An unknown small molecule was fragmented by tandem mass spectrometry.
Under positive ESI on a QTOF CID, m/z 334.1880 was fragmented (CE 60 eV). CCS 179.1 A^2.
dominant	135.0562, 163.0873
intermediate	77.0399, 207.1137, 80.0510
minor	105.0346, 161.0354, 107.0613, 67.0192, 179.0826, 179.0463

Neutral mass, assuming [M+H]+: 334.1880 - 1.0073 = 333.1807 Da.
23 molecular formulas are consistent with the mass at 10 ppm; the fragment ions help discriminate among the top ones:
C13H24FN5O4 -1.5 ppm, 100%
C16H23N5O3 +1.9 ppm, 100%
C10H24N9O2P +5.0 ppm, 98%
Parsimony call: C16H23N5O3 (+1.9 ppm, RDBE 8) beats C13H24FN5O4, which covers the fragments equally but needs more heteroatom kinds.
Fragment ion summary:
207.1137 C11H15N2O2+, loss of C5H9N3O
163.0873 C9H11N2O+, loss of C7H13N3O2
135.0562 C7H7N2O+, loss of C9H17N3O2
Fragment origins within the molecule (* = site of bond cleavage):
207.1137 *C(=O)c1nn(CC)c2c1CC(C)OC2C
Solution: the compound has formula C16H23N5O3 and SMILES CCn1nc(C(=O)N(C)Cc2nc(C)no2)c2c1C(C)OC(C)C2.
Why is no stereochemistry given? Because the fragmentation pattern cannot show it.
